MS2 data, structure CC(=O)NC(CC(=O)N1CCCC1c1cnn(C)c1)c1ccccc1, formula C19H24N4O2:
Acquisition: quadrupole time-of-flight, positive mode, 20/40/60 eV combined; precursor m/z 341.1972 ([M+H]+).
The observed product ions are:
tall: 103.0551 [C8H7+] / 106.0659 [C7H8N+] / 131.0501 [C9H7O+] / 135.0925 [C8H11N2+] / 148.0766 [C9H10NO+] / 152.1192 [C8H14N3+] / 178.0984 [C9H12N3O+] / 190.0870 [C11H12NO2+]
medium: 70.0655 [C4H8N+] / 77.0388 [C6H5+] / 79.0546 [C6H7+] / 94.0656 [C6H8N+] / 95.0618 [C5H7N2+] / 133.0769 [C8H9N2+] / 282.1600 [C17H20N3O+] / 341.1981 [C19H25N4O2+]
